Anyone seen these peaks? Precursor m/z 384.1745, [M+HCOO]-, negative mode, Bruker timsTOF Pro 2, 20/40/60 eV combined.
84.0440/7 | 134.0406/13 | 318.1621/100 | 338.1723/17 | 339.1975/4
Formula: C17H23F2N3O2
Top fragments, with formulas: 318.1621 C17H21FN3O2-, 134.0406 C8H5FN-, 84.0440 C4H6NO-
Structure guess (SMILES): CC(=O)N1CCN(CCNC(=O)CCc2cccc(F)c2F)CC1
